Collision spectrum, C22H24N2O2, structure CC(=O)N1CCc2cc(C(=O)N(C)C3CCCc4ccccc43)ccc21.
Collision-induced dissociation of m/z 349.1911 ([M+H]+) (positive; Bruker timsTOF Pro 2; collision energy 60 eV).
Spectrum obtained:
146.060:750[C9H8NO+] 131.086:942[C10H11+] 129.070:177[C10H9+] 120.081:665[C8H10N+] 118.065:385[C8H8N+] 116.062:209[C9H8+] 115.055:85[C9H7+] 91.055:999[C7H7+]
Ion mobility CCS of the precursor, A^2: 189.4
